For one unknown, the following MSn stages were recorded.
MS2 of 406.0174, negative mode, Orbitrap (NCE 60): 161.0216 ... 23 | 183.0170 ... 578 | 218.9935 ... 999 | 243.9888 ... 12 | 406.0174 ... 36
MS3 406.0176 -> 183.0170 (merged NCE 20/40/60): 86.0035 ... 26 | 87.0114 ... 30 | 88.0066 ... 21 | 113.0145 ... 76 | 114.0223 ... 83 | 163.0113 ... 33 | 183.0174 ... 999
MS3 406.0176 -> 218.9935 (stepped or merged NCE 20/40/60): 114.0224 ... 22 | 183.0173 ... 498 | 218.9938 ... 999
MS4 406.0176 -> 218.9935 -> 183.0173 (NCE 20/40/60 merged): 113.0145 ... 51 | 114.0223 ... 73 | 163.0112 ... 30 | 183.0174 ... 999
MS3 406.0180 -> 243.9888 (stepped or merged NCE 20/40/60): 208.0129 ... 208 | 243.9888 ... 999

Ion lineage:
C16H7ClF6N3O- -(C8H5ClF3NO)-> C8H2F3N2-
C16H7ClF6N3O- -(C8H4F3NO)-> C8H3ClF3N2- -(ClH)-> C8H2F3N2-
C16H7ClF6N3O- -(C7H5F3O)-> C9H2ClF3N3-
{"adduct": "[M-H]-", "formula": "C16H8ClF6N3O", "smiles": "O=C(Nc1ccc(C(F)(F)F)cc1)c1cc(Cl)cc2[nH]c(C(F)(F)F)nc12"}
